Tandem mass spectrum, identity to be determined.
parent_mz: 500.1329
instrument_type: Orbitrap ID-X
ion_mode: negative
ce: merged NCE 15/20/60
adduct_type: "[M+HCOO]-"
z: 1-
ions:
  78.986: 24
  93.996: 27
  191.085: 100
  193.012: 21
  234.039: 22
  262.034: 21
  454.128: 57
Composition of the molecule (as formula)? C20H26FN3O4S2
Output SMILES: c1cc(C23CCC(=O)N2C(C(=O)N2CCCCC2CNS(C)(=O)=O)CS3)ccc1F
